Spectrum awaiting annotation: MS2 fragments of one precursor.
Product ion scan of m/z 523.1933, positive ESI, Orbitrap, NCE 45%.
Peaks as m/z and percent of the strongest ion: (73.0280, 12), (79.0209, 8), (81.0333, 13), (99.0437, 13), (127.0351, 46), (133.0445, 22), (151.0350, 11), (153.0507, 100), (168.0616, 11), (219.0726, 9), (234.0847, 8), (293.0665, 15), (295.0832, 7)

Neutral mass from [M+H]+: 523.1933 - 1.0073 = 522.1860 Da.
Taking C23H28F2N6O4S from the 222 candidates at 5 ppm (-0.1 ppm error, RDBE 12).
Proposed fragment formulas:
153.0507 C9H7F2+, loss of C14H22N6O4S
133.0445 C9H6F+, loss of C14H23FN6O4S
127.0351 C7H5F2+, loss of C16H24N6O4S
99.0437 C5H7O2+, loss of C18H22F2N6O2S
81.0333 C5H5O+, loss of C18H24F2N6O3S
Identity: Ticagrelor, C23H28F2N6O4S, structure CCCSc1nc(NC2CC2c2ccc(F)c(F)c2)c2nnn(C3CC(OCCO)C(O)C3O)c2n1.
